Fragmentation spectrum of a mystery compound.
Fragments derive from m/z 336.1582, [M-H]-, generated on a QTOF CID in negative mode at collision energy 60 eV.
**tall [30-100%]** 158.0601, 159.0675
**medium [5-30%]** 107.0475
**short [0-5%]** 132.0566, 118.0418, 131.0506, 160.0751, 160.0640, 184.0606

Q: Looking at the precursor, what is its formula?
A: C17H18N7O-
Q: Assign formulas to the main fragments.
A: 159.0675 C8H7N4-, 132.0566 C7H6N3-, 118.0418 C6H4N3-
Q: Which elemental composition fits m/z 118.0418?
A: C6H4N3-
Q: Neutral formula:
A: C17H19N7O
Q: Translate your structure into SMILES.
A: c1cnn(-c2ccc(NC(=O)NC3CCCc4c3cnn4C)cn2)c1
